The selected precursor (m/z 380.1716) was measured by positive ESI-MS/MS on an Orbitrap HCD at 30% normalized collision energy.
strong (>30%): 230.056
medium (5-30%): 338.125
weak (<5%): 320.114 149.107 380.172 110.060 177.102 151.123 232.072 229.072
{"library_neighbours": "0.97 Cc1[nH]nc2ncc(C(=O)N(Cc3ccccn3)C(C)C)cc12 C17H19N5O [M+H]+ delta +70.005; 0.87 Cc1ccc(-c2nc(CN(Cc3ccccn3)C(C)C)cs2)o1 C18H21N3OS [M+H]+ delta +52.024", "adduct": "[M+H]+", "neutral_mass": "379.1644", "candidate_formulas": "C20H21N5O3 (-0.3 ppm), C14H28F3NO5S (+0.8 ppm), C15H30ClN5S2 (+3.2 ppm); 37 CHNOPSFCl formulas within 5 ppm", "formula": "C20H21N5O3", "groups": "amide, pyridine, pyrimidine", "smiles": "CC(C)N(Cc1ccccn1)C(=O)c1cnc2c(c1)c(=O)[nH]c(=O)n2C1CC1"}
